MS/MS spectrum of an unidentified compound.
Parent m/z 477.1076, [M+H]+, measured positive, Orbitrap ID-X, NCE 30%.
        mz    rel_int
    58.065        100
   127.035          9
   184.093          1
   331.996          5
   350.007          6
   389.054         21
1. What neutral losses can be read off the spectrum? C4H8O2 (C4H8O2) to 389.054
2. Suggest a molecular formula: C18H22F2N4O5S2
3. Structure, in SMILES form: CC(Oc1cc(NS(=O)(=O)N2CCC2)nc(SCc2cccc(F)c2F)n1)C(O)CO
